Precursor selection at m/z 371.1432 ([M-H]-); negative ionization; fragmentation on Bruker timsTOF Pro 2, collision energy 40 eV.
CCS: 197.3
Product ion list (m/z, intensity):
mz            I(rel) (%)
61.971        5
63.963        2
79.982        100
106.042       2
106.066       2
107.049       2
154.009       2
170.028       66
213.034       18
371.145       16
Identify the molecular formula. C20H24N2O3S. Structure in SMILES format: c1cc(C(C)NC(=O)c2cc(S(N)(=O)=O)ccc2C)cc2c1CCCC2.
